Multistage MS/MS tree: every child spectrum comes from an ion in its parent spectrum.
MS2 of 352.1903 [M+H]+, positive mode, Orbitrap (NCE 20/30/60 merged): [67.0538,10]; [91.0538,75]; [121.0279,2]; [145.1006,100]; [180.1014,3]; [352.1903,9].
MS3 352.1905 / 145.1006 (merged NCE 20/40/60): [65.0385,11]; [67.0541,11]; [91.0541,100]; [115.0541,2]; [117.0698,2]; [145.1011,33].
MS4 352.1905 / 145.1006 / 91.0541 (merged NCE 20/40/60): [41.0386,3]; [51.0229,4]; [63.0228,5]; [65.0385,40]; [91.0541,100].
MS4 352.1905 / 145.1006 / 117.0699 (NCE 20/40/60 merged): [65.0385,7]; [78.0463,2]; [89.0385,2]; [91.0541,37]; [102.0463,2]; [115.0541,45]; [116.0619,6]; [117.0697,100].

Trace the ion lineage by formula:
C22H26NO3+, minus C11H13NO3 gives C11H13+, minus C4H6 gives C7H7+
C22H26NO3+, minus C11H13NO3 gives C11H13+, minus C2H4 gives C9H9+
Question: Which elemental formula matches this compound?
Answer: C22H25NO3
Question: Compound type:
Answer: Phenylacetamides
Question: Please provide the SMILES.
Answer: C1(C(=O)NC(C)C2COc3ccccc3O2)(c2ccccc2)CCCC1
